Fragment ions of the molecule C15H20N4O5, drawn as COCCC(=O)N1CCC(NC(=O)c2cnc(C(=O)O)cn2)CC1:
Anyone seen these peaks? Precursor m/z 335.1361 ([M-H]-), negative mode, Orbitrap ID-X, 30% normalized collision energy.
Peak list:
291.147 / 5.3 <C14H19N4O3->
259.120 / 100.0 <C13H15N4O2->
205.109 / 8.9 <C10H13N4O->
179.082 / 3.7 <C9H11N2O2->
133.040 / 2.4 <C7H5N2O->
123.056 / 8.9 <C6H7N2O->
122.035 / 2.4 <C5H4N3O->
79.030 / 27.0 <C4H3N2->
41.998 / 6.4 <CNO->
